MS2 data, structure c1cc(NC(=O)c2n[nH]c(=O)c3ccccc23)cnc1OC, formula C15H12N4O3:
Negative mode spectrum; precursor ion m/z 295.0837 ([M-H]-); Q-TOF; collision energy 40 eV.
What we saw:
145.041=100, 102.035=16, 117.046=7, 127.031=5, 108.033=4
CCS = 170.4
